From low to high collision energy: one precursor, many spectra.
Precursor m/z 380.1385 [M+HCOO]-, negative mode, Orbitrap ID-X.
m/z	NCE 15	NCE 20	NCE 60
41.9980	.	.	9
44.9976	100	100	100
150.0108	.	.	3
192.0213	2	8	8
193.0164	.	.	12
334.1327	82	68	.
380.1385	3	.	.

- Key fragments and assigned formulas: 334.1327 C17H21ClN3O2-
- Molecular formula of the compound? C17H22ClN3O2
- Proposed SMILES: CC1CCCN(C(=O)NC2CC(=O)N(c3ccc(Cl)cc3)C2)C1
